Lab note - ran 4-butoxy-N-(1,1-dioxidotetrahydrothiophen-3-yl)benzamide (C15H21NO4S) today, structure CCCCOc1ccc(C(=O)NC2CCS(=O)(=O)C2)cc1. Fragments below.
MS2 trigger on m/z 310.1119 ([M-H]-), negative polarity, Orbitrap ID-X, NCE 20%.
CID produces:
63.9619:209[O2S-] 64.9697:22[HO2S-] 74.9904:28[C2H3OS-] 78.9853:255[CH3O2S-] 192.1021:323[C11H14NO2-] 218.1180:22[C13H16NO2-] 234.1127:86 246.1491:49[C15H20NO2-] 310.1110:999[C15H20NO4S-]
